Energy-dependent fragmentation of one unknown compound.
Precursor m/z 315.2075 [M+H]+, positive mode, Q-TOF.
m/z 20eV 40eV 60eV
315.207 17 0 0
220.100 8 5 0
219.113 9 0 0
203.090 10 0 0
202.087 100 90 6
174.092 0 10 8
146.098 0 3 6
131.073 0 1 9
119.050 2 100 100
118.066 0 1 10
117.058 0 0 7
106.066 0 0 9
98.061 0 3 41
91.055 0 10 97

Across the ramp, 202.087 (C12H12NO2+) is the base peak at the low end and 119.050 (C8H7O+) at the high end.
Molecular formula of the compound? C19H26N2O2. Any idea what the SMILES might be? CC(C)C1(CNC(=O)c2cccc(CN3CCCC3=O)c2)CC1. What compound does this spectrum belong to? 3-[(2-oxopyrrolidin-1-yl)methyl]-N-{[1-(propan-2-yl)cyclopropyl]methyl}benzamide.
